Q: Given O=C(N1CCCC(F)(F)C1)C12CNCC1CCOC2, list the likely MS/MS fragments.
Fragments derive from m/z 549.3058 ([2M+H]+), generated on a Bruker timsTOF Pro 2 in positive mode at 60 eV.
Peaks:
(77.0383,4)(C6H5+) (82.0655,10)(C5H8N+) (97.0650,15)(C6H9O+) (125.0602,21)(C7H9O2+) (126.0914,51)(C7H12NO+) (136.0802,5) (275.1560,100)(C13H21F2N2O2+)
